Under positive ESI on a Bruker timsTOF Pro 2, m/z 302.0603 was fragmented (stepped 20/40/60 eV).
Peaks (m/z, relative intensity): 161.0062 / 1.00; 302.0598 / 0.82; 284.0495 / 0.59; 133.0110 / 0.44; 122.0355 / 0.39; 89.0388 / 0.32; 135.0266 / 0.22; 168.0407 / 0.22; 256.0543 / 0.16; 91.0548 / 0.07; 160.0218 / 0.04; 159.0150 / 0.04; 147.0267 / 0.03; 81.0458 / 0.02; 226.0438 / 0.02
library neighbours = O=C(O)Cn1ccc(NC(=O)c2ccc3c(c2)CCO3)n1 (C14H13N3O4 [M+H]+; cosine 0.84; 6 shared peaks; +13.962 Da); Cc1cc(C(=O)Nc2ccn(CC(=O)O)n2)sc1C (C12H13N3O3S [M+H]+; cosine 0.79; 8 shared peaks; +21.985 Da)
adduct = [M+H]+
formula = C14H11N3O3S
fragments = 284.0495 C14H10N3O2S+, 161.0062 C9H5OS+, 133.0110 C8H5S+
neutral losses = H2O (water) to 284.0495
smiles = OC(=O)Cn1ccc(NC(=O)c2cc3ccccc3s2)n1
